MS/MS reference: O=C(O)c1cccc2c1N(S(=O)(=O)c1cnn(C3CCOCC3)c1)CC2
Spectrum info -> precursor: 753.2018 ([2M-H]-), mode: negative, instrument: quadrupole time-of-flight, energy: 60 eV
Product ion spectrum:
STRONG (over 30%): 215.0497, 332.1075
MEDIUM (5 to 30%): 151.0874, 305.0965
WEAK (up to 5%): 231.0436
CCS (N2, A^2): 256.1
